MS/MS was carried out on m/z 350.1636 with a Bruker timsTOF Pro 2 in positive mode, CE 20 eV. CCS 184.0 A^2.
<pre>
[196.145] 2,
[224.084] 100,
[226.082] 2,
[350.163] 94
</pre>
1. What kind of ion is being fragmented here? [M+H]+
2. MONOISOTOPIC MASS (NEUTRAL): 349.1557
3. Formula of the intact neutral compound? C18H24ClN3O2
4. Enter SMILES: CC1COC(c2cccc(Cl)c2)CN1CCC(=O)N(C)CCC#N
